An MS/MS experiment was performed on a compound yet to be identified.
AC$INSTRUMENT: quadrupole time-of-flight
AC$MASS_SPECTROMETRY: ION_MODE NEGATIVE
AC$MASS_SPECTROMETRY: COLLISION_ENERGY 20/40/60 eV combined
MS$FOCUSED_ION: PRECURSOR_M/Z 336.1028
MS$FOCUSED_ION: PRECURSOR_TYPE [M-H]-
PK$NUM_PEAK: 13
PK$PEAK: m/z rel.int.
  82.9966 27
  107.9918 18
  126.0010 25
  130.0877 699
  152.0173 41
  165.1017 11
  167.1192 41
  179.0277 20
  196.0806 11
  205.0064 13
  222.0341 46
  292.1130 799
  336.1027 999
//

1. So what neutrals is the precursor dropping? CO2 (carbon dioxide) to 292.1130
2. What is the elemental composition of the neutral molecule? C15H19N3O4S
3. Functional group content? carboxylic acid; amide; thiophene
4. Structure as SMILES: CC(C)(C)C(NC(=O)CCc1nnc(-c2ccsc2)o1)C(=O)O
